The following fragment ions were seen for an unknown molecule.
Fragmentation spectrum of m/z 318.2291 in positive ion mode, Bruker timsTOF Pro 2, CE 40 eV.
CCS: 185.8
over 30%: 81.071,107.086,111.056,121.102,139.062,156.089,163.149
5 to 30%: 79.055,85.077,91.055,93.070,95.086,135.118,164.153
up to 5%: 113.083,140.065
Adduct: [M+H]+
Fragments: 163.149 C12H19+, 156.089 C5H10N5O+, 139.062 C5H7N4O+, 135.118 C10H15+, 121.102 C9H13+, 107.086 C8H11+, 93.070 C7H9+, 81.071 C6H9+
Formula: C17H27N5O
Rdbe: 7
Smiles: n1nn(C)c(C)c1NC(=O)NC(C)C12CC3CC(CC(C3)C1)C2
